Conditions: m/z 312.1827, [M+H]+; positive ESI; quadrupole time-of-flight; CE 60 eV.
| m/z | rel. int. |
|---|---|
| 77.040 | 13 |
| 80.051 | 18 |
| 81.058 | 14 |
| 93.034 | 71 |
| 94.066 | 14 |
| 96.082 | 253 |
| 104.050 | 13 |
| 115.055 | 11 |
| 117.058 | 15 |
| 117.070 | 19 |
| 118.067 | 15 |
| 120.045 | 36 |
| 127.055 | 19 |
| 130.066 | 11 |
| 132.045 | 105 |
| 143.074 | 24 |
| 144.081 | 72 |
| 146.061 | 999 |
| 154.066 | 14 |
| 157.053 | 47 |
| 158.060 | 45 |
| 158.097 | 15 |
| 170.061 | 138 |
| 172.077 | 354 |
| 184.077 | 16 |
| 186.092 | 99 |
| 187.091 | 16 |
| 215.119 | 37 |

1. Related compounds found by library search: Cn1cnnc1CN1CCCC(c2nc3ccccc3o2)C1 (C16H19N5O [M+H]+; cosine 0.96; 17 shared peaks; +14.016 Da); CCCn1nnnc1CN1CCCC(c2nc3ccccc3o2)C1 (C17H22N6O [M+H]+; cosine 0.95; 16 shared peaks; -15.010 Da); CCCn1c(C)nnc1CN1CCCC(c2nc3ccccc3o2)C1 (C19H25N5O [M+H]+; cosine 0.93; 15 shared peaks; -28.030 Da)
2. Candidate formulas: C17H21N5O (+2.6 ppm), C13H26FNO6 (+3.2 ppm), C16H26ClN3O (-3.3 ppm), C14H25N5OS (-8.2 ppm); 20 CHNOPSFCl formulas within 10 ppm
3. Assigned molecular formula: C17H21N5O
4. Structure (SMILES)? CCn1ncnc1CN1CCCC(c2nc3ccccc3o2)C1
